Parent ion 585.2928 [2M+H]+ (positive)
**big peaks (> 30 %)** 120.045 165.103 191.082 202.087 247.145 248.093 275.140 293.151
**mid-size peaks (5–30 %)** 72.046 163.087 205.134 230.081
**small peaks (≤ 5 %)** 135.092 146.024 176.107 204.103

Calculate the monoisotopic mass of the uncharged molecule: 292.1423. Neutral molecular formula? C15H20N2O4. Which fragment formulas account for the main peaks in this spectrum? 293.151 C15H21N2O4+; 275.140 C15H19N2O3+; 248.093 C13H14NO4+; 247.145 C14H19N2O2+; 202.087 C12H12NO2+; 191.082 C10H11N2O2+; 165.103 C9H13N2O+; 120.045 C7H6NO+. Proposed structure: CN(C)C(=O)c1ccc(NC(=O)CC(C)(C)C(=O)O)cc1. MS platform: Bruker timsTOF Pro 2. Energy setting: 60 eV. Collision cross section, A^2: 229.1.
